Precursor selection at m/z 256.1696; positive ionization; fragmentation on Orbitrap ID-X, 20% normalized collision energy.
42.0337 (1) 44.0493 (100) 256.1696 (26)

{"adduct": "[M+H]+", "formula": "C17H21NO"}
